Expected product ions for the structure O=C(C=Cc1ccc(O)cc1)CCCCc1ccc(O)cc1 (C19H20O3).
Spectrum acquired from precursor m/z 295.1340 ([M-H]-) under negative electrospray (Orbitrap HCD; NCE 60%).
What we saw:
119.0500 [100]; 159.0449 [91]; 117.0344 [72]; 132.0578 [45]; 118.0422 [40]; 93.0343 [20]; 145.0293 [19]; 121.0293 [17]; 173.0604 [12]; 145.0656 [8]; 146.0371 [7]; 131.0500 [5]; 133.0293 [5]; 187.0760 [5]; 295.1324 [4]; 83.0499 [4]; 161.0607 [4]; 57.0342 [4]; 123.0449 [3]; 134.0371 [2]
